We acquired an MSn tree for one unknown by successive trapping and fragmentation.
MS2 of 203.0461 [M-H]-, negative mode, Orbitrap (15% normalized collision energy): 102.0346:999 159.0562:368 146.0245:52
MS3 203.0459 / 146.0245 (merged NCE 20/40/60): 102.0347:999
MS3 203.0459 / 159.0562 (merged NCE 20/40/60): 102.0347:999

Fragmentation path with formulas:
C10H7N2O3-, minus C2H3NO gives C8H4NO2-
C10H7N2O3-, minus CO2 gives C9H7N2O-
{"formula": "C10H8N2O3", "smiles": "Cn1nc(C(=O)O)c2ccccc2c1=O"}
